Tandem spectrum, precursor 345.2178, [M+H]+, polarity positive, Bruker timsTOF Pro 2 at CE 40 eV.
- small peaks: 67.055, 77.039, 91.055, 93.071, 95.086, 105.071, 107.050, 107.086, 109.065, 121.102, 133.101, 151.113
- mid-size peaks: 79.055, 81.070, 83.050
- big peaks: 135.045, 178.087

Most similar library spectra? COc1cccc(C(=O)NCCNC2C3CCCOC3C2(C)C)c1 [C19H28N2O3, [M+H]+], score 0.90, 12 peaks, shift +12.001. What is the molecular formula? C20H28N2O3. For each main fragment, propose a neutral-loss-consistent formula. 178.087 C10H12NO2+, 151.113 C10H15O+, 135.045 C8H7O2+, 105.071 C8H9+, 91.055 C7H7+, 83.050 C5H7O+, 81.070 C6H9+, 79.055 C6H7+. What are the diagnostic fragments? 135.045 = methylenedioxybenzyl or methoxybenzoyl, 77.039 = phenyl. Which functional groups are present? amide, methoxy, secondary amine, benzene ring. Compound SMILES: COc1ccc(C(=O)NCCNC2C3CCOC3C23CCCC3)cc1.
